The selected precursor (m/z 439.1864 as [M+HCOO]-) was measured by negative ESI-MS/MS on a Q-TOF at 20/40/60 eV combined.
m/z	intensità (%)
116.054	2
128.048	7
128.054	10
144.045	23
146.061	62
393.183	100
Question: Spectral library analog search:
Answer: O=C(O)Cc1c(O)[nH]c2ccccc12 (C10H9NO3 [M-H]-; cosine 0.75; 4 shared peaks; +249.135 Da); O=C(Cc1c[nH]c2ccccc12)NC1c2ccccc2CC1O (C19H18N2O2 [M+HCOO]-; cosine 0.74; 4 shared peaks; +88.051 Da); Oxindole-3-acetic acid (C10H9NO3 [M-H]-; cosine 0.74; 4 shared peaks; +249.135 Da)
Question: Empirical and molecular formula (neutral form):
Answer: C23H26N2O4
Question: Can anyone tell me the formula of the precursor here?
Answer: C24H27N2O6-
Question: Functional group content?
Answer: amide; lactam; benzene ring
Question: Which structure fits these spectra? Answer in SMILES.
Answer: O=C1CC(C(=O)NCc2ccc(COC3CCOCC3)cc2)c2ccccc2N1
